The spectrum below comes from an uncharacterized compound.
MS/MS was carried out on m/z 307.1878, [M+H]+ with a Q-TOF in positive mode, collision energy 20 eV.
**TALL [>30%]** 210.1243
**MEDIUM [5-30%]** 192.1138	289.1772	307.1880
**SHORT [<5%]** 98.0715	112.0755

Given [M+H]+, one obtains M = 307.1878 - 1.0073 = 306.1805 Da.
The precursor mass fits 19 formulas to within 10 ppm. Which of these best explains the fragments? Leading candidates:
C14H22N6O2 +0.3 ppm, 100%
C14H30N2OS2 +1.9 ppm, 94%
C18H26O4 -8.4 ppm, 97%
Second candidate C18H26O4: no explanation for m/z 112.0755. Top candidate C14H22N6O2: C6H10NO+.
Of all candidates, C14H22N6O2 explains the product ions best (+0.3 ppm, RDBE 7).
What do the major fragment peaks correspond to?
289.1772 C14H21N6O+, loss of water (H2O)
210.1243 C10H16N3O2+, loss of C4H7N3
192.1138 C10H14N3O+, loss of C4H9N3O
112.0755 C6H10NO+, loss of C8H13N5O
98.0715 C4H8N3+, loss of C10H15N3O2
Substructures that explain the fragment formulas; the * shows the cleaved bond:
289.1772 *C1(Cc2nc(C)no2)CCCN(Cc2ncnn2CC)C1
210.1243 *CN1CCCC(O)(Cc2nc(C)no2)C1
192.1138 *CN1CCCC(*)(Cc2nc(C)no2)C1
98.0715 *c1ncnn1CC
Final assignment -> 1-[(1-ethyl-1H-1,2,4-triazol-5-yl)methyl]-3-[(3-methyl-1,2,4-oxadiazol-5-yl)methyl]piperidin-3-ol, C14H22N6O2, n1cnc(CN2CCCC(O)(Cc3nc(C)no3)C2)n1CC
